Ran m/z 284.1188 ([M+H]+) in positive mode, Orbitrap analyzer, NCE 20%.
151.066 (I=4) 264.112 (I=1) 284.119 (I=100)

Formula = C16H14FN3O
Precursor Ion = C16H15FN3O+
Fragments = 151.066 C8H8FN2+
Smiles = Cc1ccccc1-n1c(CF)nc2ccc(N)cc2c1=O
Name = afloqualone
